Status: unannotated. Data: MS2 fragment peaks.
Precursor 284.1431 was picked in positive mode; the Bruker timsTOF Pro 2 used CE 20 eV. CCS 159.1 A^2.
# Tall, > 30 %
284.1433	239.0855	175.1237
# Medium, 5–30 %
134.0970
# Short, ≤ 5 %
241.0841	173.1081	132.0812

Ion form [M+H]+; neutral M computed as 284.1431 - 1.0073 = 283.1358.
Of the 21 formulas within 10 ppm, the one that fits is C13H21N3O2S (+1.3 ppm, RDBE 5).
With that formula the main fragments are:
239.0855 C11H15N2O2S+, loss of dimethylamine or ethylamine (C2H7N)
175.1237 C11H15N2+, loss of C2H7NO2S
134.0970 C9H12N+, loss of C4H10N2O2S
Observed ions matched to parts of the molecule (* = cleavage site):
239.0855 *S(=O)(=O)N1CCN(c2ccccc2C)CC1
175.1237 *N1CCN(c2ccccc2C)CC1
The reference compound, Cc1ccccc1N1CCN(S(=O)(=O)N(C)C)CC1, has the formula C13H21N3O2S.
